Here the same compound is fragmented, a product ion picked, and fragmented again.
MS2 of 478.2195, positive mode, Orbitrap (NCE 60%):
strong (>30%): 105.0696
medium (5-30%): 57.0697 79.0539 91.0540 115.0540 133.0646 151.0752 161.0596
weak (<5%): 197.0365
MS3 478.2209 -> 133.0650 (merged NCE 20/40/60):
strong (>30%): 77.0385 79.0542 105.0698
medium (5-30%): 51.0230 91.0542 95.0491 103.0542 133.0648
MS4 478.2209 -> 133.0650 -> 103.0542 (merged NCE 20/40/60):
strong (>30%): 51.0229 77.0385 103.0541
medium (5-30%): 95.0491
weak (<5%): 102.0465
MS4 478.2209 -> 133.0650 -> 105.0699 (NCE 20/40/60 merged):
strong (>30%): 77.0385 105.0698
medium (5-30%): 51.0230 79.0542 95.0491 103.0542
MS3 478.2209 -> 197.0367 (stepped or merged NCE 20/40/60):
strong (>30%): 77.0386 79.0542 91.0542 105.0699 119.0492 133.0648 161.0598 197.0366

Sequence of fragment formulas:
C22H37ClNO8+ -(C13H28ClNO7)-> C9H9O+ -(CH2O)-> C8H7+
C22H37ClNO8+ -(C13H28ClNO7)-> C9H9O+ -(CO)-> C8H9+
C22H37ClNO8+ -(C12H27NO6)-> C10H10ClO2+
ADDUCT	[M+NH4]+
FORMULA	C22H33ClO8
CLASS	Lipids and lipid-like molecules > Prenol lipids > Monoterpenoids
NAME	Chlorovaltrate K
SMILES	CC(=O)OC1CC2C(COC(=O)CC(C)C)=COC(OC(=O)CC(C)C)C2C1(O)CCl
